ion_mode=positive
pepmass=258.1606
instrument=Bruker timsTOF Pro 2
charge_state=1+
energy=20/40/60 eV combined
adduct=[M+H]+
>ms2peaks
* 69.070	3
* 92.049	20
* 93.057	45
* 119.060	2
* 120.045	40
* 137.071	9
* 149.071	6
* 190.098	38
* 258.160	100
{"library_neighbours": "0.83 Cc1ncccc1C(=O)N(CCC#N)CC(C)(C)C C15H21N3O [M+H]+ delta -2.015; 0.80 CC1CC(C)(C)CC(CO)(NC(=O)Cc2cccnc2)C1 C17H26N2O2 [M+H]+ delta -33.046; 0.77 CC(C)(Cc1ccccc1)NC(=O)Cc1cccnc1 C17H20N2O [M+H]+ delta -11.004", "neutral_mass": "257.1528", "formula": "C15H19N3O", "fragments": "190.098 C10H12N3O+, 137.071 C7H9N2O+, 120.045 C7H6NO+, 93.057 C6H7N+, 92.049 C6H6N+", "name": "N-(2-cyanoethyl)-N-(1-cyclopropylethyl)-2-(pyridin-3-yl)acetamide", "smiles": "CC(C1CC1)N(CCC#N)C(=O)Cc1cccnc1"}
